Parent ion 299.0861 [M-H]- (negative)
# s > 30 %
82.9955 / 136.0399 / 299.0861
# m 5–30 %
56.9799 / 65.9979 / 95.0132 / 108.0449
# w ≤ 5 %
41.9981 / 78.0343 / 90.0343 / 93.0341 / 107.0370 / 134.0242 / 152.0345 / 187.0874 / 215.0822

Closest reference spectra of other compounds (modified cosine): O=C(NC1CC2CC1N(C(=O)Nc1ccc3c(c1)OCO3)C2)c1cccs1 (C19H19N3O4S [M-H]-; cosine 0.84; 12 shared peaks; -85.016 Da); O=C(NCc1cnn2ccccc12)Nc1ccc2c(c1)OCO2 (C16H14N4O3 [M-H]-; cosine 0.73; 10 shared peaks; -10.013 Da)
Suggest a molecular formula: C16H16N2O2S
Q: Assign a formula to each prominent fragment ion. 215.0822 C12H11N2O2-, 82.9955 C4H3S-
Which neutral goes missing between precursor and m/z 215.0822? C4H4S
Which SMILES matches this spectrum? Cc1cc(NC(=O)c2ccsc2)ccc1N1CCCC1=O
Instrument: Orbitrap ID-X
Which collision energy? NCE 20/45/60 merged
